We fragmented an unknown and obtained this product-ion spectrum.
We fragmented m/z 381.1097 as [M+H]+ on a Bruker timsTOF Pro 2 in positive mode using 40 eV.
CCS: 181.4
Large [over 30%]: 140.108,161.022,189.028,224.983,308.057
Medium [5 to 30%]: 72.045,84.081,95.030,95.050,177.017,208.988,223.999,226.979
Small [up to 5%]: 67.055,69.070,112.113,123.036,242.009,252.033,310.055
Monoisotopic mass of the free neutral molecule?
380.1018
Parent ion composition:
C15H20F3N2O4S+
Exercise: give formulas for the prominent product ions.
308.057 C12H13F3NO3S+, 224.983 C7H4F3O3S+, 161.022 C7H4F3O+, 140.108 C8H14NO+, 84.081 C5H10N+
Which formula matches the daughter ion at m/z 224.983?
C7H4F3O3S+
Assign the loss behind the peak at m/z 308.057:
C3H7NO
What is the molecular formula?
C15H19F3N2O4S
Degrees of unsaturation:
6
Please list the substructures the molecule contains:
amide; sulfonamide; benzene ring; trifluoromethyl
Molecule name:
N-ethyl-1-[4-(trifluoromethoxy)benzenesulfonamido]cyclopentane-1-carboxamide
Which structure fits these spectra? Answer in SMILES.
O=S(=O)(NC1(C(=O)NCC)CCCC1)c1ccc(OC(F)(F)F)cc1
